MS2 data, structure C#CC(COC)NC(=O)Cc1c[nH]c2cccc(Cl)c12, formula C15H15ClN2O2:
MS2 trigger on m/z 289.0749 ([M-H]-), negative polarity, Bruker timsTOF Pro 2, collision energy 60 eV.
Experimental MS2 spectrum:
BEGIN PEAKS
114.035(20)
128.051(7)
141.045(25)
144.048(9)
150.011(100)
169.041(18)
169.044(10)
207.057(10)
END PEAKS
